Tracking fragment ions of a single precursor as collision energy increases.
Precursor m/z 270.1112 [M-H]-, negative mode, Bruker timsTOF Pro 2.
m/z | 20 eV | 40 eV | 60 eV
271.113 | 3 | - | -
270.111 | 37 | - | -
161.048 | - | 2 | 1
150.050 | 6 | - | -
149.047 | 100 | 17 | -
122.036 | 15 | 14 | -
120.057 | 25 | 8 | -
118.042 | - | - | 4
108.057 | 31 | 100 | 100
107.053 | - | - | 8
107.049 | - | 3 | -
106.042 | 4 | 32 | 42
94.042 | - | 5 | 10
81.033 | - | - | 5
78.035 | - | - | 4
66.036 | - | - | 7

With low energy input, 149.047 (C6H5N4O-) is the prominent product ion; with high energy input, 108.057 (C5H6N3-) is.
Molecular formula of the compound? C12H13N7O
Structure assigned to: 5-[(2S)-1-{3-methyl-[1,2]oxazolo[5,4-d]pyrimidin-4-yl}pyrrolidin-2-yl]-1H-1,2,4-triazole
Structure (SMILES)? o1nc(C)c2c(N3CCCC3c3ncn[nH]3)ncnc12
